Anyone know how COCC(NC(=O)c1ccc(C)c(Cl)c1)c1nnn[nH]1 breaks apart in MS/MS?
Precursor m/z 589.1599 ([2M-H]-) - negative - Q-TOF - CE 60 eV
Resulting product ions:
mz = [97.042, 125.048, 165.011, 168.022, 251.059]
intensity = [9, 6, 6, 100, 29]
